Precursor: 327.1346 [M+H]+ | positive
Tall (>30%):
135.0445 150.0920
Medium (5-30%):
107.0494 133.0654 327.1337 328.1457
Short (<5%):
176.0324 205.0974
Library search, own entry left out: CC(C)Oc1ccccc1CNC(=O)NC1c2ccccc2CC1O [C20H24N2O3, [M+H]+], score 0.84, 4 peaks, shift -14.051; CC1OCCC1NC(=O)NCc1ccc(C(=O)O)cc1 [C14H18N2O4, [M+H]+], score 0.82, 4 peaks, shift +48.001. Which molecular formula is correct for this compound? C18H18N2O4. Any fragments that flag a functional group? 135.0445 = methylenedioxybenzyl or methoxybenzoyl; 107.0494 = hydroxybenzyl. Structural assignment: c1cccc2c1CC(CNC(=O)NCc1ccc3c(c1)OCO3)O2. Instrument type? Bruker timsTOF Pro 2. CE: 20 eV. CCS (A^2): 174.2.
